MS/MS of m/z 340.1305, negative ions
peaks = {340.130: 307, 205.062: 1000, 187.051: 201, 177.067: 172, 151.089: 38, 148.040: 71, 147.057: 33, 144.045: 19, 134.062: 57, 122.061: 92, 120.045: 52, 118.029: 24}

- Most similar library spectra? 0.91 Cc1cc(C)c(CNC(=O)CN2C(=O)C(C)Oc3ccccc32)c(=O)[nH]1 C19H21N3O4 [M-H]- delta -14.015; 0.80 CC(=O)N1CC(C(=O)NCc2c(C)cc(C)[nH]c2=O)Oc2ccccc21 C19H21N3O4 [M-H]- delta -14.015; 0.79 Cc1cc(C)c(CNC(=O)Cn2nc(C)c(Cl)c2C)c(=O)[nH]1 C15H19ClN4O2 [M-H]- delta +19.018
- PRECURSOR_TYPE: [M-H]-
- Exact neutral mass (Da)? 341.1376
- Identify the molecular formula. C18H19N3O4
- Parent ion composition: C18H18N3O4-
- Major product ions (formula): 205.062 C10H9N2O3-, 187.051 C10H7N2O2-, 177.067 C9H9N2O2-
- Structural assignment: Cc1cc(C)c(CNC(=O)CN2C(=O)COc3ccccc32)c(=O)[nH]1
- What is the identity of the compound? N-[(4,6-dimethyl-2-oxo-1,2-dihydropyridin-3-yl)methyl]-2-(3-oxo-3,4-dihydro-2H-1,4-benzoxazin-4-yl)acetamide
- Instrument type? Bruker timsTOF Pro 2
- Collision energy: 20/40/60 eV combined
- Collision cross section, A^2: 173.3
